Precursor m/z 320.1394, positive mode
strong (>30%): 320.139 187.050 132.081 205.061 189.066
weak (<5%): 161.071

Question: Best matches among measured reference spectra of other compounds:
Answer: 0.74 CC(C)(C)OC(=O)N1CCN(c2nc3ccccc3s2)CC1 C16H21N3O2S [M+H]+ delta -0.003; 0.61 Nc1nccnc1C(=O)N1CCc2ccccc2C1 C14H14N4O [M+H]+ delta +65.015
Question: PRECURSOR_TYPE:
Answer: [M+H]+
Question: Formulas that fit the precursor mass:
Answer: C19H17N3O2 (+0.1 ppm), C14H18ClN7 (+2.8 ppm), C16H18FN3O3 (-3.4 ppm); 21 CHNOPSFCl formulas within 5 ppm
Question: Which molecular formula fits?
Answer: C19H17N3O2
Question: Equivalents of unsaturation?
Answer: 13
Question: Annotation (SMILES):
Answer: Cc1ccc2ncc(C(=O)N3CCc4ccccc4C3)c(=O)n2c1
Question: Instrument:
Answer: Orbitrap ID-X
Question: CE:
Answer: 20% (normalized)
